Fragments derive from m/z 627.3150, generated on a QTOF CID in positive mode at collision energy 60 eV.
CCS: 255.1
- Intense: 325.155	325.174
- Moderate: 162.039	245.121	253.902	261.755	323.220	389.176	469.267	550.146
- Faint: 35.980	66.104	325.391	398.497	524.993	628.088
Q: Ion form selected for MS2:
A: [2M+Na]+
Q: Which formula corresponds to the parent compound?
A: C17H22N2O3
